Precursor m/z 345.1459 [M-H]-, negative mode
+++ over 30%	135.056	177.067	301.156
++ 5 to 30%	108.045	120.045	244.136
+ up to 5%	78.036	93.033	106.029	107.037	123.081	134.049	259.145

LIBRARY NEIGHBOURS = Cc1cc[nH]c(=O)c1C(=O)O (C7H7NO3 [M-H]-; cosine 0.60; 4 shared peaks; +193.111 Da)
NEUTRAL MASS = 346.1529
FORMULA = C18H22N2O5
SMILES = CN1C(=O)COc2ccc(NC(=O)C3(C(=O)O)C(C)(C)C3(C)C)cc21
INSTRUMENT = Bruker timsTOF Pro 2
COLLISION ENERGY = 20/40/60 eV combined
CCS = 190.0
